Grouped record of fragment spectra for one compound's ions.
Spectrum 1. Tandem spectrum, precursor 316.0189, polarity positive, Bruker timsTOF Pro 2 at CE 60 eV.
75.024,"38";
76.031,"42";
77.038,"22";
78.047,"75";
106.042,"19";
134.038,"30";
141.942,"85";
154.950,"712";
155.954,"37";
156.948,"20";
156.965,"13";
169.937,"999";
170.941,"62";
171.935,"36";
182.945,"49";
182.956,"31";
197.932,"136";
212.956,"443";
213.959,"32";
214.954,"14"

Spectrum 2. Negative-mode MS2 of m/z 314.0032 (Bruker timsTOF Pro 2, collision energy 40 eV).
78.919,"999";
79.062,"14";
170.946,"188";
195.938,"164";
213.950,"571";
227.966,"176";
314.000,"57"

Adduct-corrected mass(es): 315.0116 from 316.0189 as [M+H]+, 315.0105 from 314.0032 as [M-H]-.
Q: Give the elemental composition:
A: C12H14BrNO4
Q: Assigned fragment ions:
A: from the [M-H]- precursor, 227.966 C8H7BrNO2-, 213.950 C7H5BrNO2-, 195.938 C7H3BrNO-, 170.946 C6H4BrO-, 78.919 Br-
Q: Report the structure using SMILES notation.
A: COc1cc(Br)ccc1C(=O)NCC(C)C(=O)O
